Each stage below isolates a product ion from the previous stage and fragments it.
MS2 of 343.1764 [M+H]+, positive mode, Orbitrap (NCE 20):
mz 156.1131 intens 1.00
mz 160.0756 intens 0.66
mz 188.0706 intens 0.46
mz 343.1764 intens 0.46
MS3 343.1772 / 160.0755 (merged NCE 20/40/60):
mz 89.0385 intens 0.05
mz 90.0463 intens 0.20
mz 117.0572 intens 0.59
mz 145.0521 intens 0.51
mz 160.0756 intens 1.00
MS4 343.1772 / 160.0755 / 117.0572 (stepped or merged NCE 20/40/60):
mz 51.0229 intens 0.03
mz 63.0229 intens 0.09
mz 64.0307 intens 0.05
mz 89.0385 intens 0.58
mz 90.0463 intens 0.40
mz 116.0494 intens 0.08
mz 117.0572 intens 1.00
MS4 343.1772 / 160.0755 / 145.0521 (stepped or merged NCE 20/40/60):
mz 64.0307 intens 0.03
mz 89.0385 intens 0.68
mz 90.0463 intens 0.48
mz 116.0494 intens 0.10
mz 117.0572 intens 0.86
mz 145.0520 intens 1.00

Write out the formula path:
C18H23N4O3+, minus C8H13N3O2 gives C10H10NO+, minus C2H3O gives C8H7N+
C18H23N4O3+, minus C8H13N3O2 gives C10H10NO+, minus CH3 gives C9H7NO+
1. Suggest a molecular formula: C18H22N4O3
2. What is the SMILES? COc1ccc2[nH]cc(CC(=O)N3CCC4C(C3)NC(=O)N4C)c2c1
